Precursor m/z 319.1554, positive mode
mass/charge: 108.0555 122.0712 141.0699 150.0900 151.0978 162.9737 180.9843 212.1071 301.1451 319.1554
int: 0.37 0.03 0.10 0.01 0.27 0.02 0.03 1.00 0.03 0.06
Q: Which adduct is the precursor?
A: [M+H]+
Q: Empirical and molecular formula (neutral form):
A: C19H18N4O
Q: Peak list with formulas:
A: 301.1451 C19H17N4+; 212.1071 C14H14NO+; 151.0978 C7H11N4+; 141.0699 C11H9+; 122.0712 C6H8N3+; 108.0555 C5H6N3+
Q: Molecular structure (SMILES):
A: O=C(Cc1cccc2ccccc12)NCCn1ccn2nccc12
Q: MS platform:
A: Orbitrap ID-X
Q: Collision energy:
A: NCE 30%
